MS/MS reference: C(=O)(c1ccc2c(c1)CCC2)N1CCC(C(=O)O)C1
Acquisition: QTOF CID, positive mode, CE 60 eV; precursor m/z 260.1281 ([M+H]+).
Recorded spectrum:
91.056 465 C7H7+
115.055 999 C9H7+
117.071 369 C9H9+
145.066 126 C10H9O+
145.075 26
